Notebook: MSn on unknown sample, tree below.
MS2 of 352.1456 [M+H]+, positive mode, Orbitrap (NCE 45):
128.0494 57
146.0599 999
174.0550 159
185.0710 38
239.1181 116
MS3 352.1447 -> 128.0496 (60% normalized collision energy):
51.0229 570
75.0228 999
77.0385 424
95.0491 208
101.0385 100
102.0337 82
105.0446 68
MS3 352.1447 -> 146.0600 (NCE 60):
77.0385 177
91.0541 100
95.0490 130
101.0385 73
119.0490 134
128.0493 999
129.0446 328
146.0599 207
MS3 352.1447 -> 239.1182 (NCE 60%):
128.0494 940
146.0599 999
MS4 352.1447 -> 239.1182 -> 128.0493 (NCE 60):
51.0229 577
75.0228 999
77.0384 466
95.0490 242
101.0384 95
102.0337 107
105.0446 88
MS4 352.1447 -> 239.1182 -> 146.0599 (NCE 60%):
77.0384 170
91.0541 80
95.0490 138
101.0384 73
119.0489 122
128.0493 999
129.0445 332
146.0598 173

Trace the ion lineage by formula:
C20H19FN3O2+ -(C11H13FN2O2)-> C9H6N+
C20H19FN3O2+ -(C11H11FN2O)-> C9H8NO+
C20H19FN3O2+ -(C5H4FNO)-> C15H15N2O+ -(C6H9NO)-> C9H6N+
C20H19FN3O2+ -(C5H4FNO)-> C15H15N2O+ -(C6H7N)-> C9H8NO+
1. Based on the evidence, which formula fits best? C20H18FN3O2
2. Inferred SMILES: c1ccc2ccc(C(=O)N3CCC(COc4ccc(F)cn4)C3)nc2c1
